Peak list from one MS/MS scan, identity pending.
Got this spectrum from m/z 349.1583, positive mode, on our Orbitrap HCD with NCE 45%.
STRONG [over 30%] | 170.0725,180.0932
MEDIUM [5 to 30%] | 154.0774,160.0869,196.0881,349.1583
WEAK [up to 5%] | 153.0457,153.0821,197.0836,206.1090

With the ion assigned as [M+H]+, the free molecule has mass 349.1583 - 1.0073 = 348.1510.
Accurate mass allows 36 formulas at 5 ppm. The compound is C16H18F2N6O (0.0 ppm, 10 rings plus double bonds).
Fragment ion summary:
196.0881 C9H11FN3O+, loss of C7H8FN3
180.0932 C9H11FN3+, loss of C7H8FN3O
170.0725 C7H9FN3O+, loss of C9H10FN3
160.0869 C9H10N3+, loss of C7H9F2N3O
154.0774 C7H9FN3+, loss of C9H10FN3O
The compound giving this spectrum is 2-[4-(6-cyclopropyl-5-fluoropyrimidin-4-yl)piperazin-1-yl]-5-fluoro-6-methyl-3,4-dihydropyrimidin-4-one, C16H18F2N6O, SMILES Cc1nc(N2CCN(c3ncnc(C4CC4)c3F)CC2)[nH]c(=O)c1F.
